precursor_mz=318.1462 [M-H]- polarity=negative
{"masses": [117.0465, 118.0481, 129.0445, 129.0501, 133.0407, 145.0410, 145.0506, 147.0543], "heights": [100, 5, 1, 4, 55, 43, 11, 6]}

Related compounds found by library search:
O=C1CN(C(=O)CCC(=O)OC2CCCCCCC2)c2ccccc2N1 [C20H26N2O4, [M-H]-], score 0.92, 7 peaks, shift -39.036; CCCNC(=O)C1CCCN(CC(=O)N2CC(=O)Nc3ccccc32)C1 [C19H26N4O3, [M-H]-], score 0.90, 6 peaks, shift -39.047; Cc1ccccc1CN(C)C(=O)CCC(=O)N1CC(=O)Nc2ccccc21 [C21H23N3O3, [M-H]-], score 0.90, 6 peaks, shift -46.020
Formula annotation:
C16H21N3O4
In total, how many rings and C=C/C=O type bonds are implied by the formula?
8
Assigned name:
4-{2-[2-(hydroxymethyl)-6-methylmorpholin-4-yl]acetyl}-1,2,3,4-tetrahydroquinoxalin-2-one
Tentative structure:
N1C(=O)CN(C(=O)CN2CC(C)OC(CO)C2)c2ccccc21
Instrument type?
Bruker timsTOF Pro 2
Collision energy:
60 eV
Collision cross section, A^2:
170.0
